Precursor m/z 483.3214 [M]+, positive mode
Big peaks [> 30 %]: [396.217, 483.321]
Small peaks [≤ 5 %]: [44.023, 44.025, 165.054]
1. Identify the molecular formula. C29H43N2O4+
2. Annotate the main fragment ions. 396.217 C24H30NO4+
3. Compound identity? Otilonium
4. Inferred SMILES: CCCCCCCCOc1ccccc1C(=O)Nc1ccc(C(=O)OCC[N+](C)(CC)CC)cc1
5. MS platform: Orbitrap ID-X
6. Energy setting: NCE 20%
